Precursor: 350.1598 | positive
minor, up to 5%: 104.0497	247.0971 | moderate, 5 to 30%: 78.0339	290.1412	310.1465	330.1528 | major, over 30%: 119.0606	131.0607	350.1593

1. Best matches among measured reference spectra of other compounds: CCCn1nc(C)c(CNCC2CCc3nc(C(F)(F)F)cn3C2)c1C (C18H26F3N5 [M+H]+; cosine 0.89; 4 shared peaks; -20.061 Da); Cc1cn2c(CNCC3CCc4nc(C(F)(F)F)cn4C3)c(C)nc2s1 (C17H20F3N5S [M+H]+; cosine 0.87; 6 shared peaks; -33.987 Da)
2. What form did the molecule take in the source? [M+H]+
3. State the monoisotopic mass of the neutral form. 349.1514
4. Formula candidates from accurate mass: C16H25F2NO3S (+0.6 ppm), C17H18F3N5 (+3.1 ppm), C13H23F4NO5 (+3.7 ppm), C14H25ClFN5S (+6.3 ppm); 55 CHNOPSFCl formulas within 10 ppm
5. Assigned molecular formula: C17H18F3N5
6. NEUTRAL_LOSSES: FH (hydrogen fluoride) to 330.1528
7. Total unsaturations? 10
8. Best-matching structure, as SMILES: FC(F)(F)c1cn2c(n1)CCC(CNCc1cccc3nccn13)C2
9. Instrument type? Bruker timsTOF Pro 2
10. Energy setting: 20/40/60 eV combined
11. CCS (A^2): 168.2
